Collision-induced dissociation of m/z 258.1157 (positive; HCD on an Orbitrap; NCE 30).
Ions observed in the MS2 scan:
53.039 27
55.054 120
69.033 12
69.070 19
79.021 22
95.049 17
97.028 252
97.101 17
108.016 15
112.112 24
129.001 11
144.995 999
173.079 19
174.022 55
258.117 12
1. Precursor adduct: [M+H]+
2. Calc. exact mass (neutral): 257.1086
3. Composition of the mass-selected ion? C12H20NO3S+
4. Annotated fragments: 174.022 C6H8NO3S+, 144.995 C5H5O3S+, 55.054 C4H7+
5. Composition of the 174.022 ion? C6H8NO3S+
6. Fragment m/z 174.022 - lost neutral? C6H12
7. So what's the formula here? C12H19NO3S
8. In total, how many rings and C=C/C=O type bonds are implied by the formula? 4
9. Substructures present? sulfonamide, furan
10. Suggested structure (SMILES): CCC1(CC)CN(S(=O)(=O)c2ccc(C)o2)C1
11. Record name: 3,3-Diethyl-1-(5-methylfuran-2-yl)sulfonylazetidine
